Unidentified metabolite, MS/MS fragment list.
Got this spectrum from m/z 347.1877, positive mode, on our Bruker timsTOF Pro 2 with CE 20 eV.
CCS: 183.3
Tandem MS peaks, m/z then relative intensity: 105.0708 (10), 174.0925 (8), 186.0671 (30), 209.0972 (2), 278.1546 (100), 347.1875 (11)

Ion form [M+H]+; neutral M computed as 347.1877 - 1.0073 = 346.1804.
43 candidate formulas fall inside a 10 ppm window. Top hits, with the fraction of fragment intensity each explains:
C21H22N4O +3.1 ppm, 100%
C16H22F4N4 +6.8 ppm, 100%
C14H19FN10 +7.5 ppm, 100%
Fragment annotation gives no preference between C21H22N4O and C16H22F4N4; C21H22N4O is the formula (+3.1 ppm, RDBE 13).
Working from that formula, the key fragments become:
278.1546 C19H20NO+, loss of C2H3N3
186.0671 C10H8N3O+, loss of C11H15N
174.0925 C11H12NO+, loss of C10H11N3
105.0708 C8H9+, loss of C13H14N4O
The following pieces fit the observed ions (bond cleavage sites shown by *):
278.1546 *Cc1ccccc1C(=O)N(Cc1cccc(C)c1)C1CC1
186.0671 *C(=O)c1ccccc1Cn1cncn1
105.0708 *Cc1cccc(C)c1
Structure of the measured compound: N-cyclopropyl-N-[(3-methylphenyl)methyl]-2-[(1H-1,2,4-triazol-1-yl)methyl]benzamide, C21H22N4O, Cc1cccc(CN(C(=O)c2ccccc2Cn2cncn2)C2CC2)c1.
